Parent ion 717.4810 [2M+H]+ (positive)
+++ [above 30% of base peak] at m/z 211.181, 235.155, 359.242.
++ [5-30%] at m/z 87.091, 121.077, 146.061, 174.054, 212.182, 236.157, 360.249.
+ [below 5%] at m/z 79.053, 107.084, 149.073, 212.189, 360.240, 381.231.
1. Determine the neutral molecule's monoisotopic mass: 358.2369
2. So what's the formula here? C20H30N4O2
3. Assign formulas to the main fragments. 235.155 C12H19N4O+; 211.181 C12H23N2O+; 121.077 C7H9N2+
4. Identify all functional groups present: amide, piperazine, pyrazole
5. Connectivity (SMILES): O=C(CCC1CCCC1)N1CCN(C(=O)C2CCc3cn[nH]c3C2)CC1
6. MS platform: Bruker timsTOF Pro 2
7. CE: 60 eV
8. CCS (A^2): 265.9
